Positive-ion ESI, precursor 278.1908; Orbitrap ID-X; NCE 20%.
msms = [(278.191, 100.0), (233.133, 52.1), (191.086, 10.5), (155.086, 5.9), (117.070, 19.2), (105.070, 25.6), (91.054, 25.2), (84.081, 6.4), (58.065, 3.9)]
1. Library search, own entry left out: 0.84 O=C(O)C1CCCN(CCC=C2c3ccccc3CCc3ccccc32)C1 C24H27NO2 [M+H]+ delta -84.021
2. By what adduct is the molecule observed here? [M+H]+
3. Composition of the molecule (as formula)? C20H23N
4. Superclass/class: Dibenzocycloheptenes
5. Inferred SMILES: c1cccc2c1CCc1ccccc1C2=CCCN(C)C
6. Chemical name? amitriptyline
